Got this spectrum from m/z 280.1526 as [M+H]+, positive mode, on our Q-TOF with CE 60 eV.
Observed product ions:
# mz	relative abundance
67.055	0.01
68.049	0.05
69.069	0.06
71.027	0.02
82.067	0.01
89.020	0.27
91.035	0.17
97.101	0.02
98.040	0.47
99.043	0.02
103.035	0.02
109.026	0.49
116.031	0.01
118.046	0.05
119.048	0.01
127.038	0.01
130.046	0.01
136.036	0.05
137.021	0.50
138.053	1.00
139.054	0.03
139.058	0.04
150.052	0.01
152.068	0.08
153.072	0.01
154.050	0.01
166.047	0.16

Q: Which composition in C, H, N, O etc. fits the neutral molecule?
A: C13H20F3NO2
Q: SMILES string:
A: O=C(O)C1CN(CC2CCCCC2)CC1C(F)(F)F
